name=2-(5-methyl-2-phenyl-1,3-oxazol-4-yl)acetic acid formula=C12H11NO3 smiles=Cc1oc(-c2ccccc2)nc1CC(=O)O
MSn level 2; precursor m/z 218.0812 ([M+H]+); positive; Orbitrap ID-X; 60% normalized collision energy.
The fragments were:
43.018:26[C2H3O+] 69.033:7 95.049:2 104.049:100 172.076:6[C11H10NO+]
